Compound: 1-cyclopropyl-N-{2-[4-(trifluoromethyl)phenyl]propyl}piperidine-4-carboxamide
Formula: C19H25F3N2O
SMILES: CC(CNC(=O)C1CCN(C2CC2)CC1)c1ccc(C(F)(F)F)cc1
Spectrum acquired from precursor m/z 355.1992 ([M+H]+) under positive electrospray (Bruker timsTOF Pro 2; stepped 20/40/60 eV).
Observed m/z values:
355.200 100 C19H26F3N2O+
152.107 47 C9H14NO+
159.042 17 C8H6F3+
124.112 15 C8H14N+
82.066 5 C5H8N+
134.097 4 C9H12N+
96.081 3 C6H10N+
298.142 3 C16H19F3NO+
